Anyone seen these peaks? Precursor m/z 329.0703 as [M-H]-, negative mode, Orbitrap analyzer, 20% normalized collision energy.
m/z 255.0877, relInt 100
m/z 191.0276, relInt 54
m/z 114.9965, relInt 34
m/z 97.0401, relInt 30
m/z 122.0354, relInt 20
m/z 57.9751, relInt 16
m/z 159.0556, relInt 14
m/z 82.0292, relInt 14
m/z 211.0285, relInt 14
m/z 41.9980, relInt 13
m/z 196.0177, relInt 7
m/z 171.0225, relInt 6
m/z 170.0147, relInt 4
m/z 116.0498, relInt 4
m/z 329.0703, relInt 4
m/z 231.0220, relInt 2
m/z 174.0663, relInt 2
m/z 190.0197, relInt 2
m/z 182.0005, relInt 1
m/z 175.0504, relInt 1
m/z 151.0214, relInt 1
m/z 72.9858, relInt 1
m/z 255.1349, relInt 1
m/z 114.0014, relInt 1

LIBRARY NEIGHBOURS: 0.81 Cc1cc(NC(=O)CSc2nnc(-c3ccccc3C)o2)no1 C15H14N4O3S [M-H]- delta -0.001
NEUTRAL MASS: 330.0787
FORMULA: C15H14N4O3S
PRECURSOR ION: C15H13N4O3S-
FRAGMENTS: 191.0276 C9H7N2OS-, 114.9965 C3H3N2OS-, 97.0401 C4H5N2O-, 82.0292 C4H4NO-, 57.9751 CNS-
RDBE: 11
SMILES: Cc1cc(NC(=O)CSc2nnc(Cc3ccccc3)o2)no1
